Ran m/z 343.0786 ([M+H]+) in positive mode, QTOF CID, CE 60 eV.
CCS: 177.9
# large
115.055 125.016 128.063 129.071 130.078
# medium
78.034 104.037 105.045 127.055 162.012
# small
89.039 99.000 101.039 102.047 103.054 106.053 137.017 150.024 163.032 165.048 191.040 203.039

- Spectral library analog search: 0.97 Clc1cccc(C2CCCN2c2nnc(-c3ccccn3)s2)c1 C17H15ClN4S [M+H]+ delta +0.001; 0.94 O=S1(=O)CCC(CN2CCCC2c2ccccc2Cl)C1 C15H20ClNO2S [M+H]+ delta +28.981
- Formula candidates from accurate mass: C17H15ClN4S (+2.1 ppm), C14H10F4N4O2 (-7.8 ppm), C16H12FN4O2P (+9.2 ppm); 111 CHNOPSFCl formulas within 10 ppm
- Give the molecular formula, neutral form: C17H15ClN4S
- What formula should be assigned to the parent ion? C17H16ClN4S+
- What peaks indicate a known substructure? 125.016 = chlorobenzyl
- functional_groups: benzene ring, pyridine, pyrrolidine, aryl chloride
- Can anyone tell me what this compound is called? 2-{5-[2-(4-chlorophenyl)pyrrolidin-1-yl]-1,3,4-thiadiazol-2-yl}pyridine
- Propose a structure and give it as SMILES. Clc1ccc(C2CCCN2c2nnc(-c3ccccn3)s2)cc1
